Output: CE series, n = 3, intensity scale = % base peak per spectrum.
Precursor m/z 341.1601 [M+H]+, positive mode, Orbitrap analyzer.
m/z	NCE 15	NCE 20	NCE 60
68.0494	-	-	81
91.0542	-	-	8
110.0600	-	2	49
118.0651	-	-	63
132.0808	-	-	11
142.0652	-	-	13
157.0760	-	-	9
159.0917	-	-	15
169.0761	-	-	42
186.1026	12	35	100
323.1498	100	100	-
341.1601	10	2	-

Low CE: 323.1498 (C18H19N4O2+) most intense. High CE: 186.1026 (C11H12N3+) most intense.
1. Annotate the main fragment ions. 323.1498 C18H19N4O2+, 186.1026 C11H12N3+, 169.0761 C11H9N2+, 159.0917 C10H11N2+, 142.0652 C10H8N+, 132.0808 C9H10N+, 118.0651 C8H8N+, 110.0600 C6H8NO+
2. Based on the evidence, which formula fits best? C18H20N4O3
3. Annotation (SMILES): Cc1noc(C)c1CC(=O)NCC(O)c1ccc(-n2cccn2)cc1
